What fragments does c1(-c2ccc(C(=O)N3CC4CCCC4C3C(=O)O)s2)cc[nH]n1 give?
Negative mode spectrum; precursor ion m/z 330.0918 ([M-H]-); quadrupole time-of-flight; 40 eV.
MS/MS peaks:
high (>30%): m/z 149.019 [C7H5N2S-] 252.114
mid (5-30%): m/z 91.031 115.031 121.012 174.996 [C8H3N2OS-] 286.103 [C15H16N3OS-]
low (<5%): m/z 150.002 [C7H4NOS-] 194.065 [C10H12NOS-] 258.107 [C14H16N3S-]
